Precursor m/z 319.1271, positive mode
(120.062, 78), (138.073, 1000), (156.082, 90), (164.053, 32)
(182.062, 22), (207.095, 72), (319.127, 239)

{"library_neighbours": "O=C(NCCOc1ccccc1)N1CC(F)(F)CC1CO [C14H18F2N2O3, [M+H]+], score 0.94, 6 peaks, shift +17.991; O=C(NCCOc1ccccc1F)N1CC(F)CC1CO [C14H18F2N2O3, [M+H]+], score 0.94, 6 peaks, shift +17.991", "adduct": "[M+H]+", "neutral_mass": "318.1191", "candidate_formulas": "C16H21ClF2O2 (0.0 ppm), C15H21F2O3P (+0.6 ppm), C14H17F3N2O3 (+2.2 ppm), C13H22ClF3O3 (-3.6 ppm); 56 CHNOPSFCl formulas within 10 ppm", "formula": "C14H17F3N2O3", "smiles": "O=C(NCCOc1ccccc1F)N1CC(F)(F)CC1CO", "instrument": "Bruker timsTOF Pro 2", "collision_energy": "20 eV", "ccs": "167.1"}
